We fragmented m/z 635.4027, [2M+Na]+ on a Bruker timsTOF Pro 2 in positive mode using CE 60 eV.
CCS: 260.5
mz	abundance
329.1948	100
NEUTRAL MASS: 306.2056
FORMULA: C16H26N4O2
FRAGMENTS: 329.1948 C16H26N4NaO2+
